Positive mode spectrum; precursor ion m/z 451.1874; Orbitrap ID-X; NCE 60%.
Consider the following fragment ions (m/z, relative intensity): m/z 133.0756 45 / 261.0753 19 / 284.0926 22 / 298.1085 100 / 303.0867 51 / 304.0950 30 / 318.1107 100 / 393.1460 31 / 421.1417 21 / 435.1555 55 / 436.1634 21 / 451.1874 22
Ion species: [M+H]+. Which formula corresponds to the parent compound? C26H22N6O2. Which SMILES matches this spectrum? COc1cc(OC)cc(-n2c(N)c(-c3nc4ccccc4n3C)c3nc4ccccc4nc32)c1. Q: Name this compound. 1-(3,5-dimethoxyphenyl)-3-(1-methyl-1H-benzimidazol-2-yl)-1H-pyrrolo[2,3-b]quinoxalin-2-amine.
